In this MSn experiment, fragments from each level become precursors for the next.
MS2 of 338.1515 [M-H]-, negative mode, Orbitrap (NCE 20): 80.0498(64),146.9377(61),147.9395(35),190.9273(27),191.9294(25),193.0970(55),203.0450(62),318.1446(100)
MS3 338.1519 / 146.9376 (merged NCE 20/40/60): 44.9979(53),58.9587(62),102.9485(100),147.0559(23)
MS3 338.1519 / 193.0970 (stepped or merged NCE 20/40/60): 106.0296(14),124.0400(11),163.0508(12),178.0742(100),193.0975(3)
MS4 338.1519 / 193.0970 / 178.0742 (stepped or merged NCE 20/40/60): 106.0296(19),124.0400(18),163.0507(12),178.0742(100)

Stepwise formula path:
C16H21FN3O4-, minus C6H8FNO2 gives C10H13N2O2-, minus CH3 gives C9H10N2O2-
1. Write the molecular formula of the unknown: C16H22FN3O4
2. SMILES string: COc1cc(C(=O)N(C)C)ccc1NC(=O)N1CCC(F)(CO)C1
